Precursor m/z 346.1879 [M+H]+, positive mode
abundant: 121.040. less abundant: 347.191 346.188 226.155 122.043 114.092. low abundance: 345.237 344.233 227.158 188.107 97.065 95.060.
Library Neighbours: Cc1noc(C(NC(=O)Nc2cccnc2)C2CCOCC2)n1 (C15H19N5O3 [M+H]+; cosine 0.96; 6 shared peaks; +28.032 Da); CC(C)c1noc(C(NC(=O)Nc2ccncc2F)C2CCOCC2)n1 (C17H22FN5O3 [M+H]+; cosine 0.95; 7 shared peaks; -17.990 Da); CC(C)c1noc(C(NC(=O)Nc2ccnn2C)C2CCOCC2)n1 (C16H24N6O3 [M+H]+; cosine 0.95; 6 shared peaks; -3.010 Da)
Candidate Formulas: C10H29ClN7O2P (-0.8 ppm), C17H23N5O3 (+1.5 ppm), C11H24N9O2P (+4.5 ppm), C15H20FN9 (-5.6 ppm), C12H21F2N9O (-8.9 ppm); 37 CHNOPSFCl formulas within 10 ppm
Formula: C17H23N5O3
Smiles: C1(C(NC(=O)Nc2cccnc2)c2nc(C(C)C)no2)CCOCC1
Instrument: Bruker timsTOF Pro 2
Collision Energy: 20 eV
Ccs: 192.9
